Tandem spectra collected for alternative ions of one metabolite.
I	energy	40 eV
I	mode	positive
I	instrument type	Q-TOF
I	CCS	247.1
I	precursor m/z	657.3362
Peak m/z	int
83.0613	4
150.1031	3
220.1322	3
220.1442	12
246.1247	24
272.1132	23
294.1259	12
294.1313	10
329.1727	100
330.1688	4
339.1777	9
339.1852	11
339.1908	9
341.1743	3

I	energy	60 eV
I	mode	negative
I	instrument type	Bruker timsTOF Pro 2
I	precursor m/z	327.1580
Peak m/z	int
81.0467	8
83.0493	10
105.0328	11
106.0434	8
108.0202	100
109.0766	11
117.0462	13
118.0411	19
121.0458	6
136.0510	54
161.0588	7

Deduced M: 328.1645 from 657.3362 as [2M+H]+, 328.1653 from 327.1580 as [M-H]-.
{"formula": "C16H20N6O2", "fragments": "from the [2M+H]+ precursor, 329.1727 C16H21N6O2+, 272.1132 C13H14N5O2+, 246.1247 C13H16N3O2+, 220.1442 C12H18N3O+, 83.0613 C4H7N2+", "smiles": "Cn1ccnc1C1C(C(=O)Nc2cn[nH]c2)CCC(=O)N1C1CC1"}
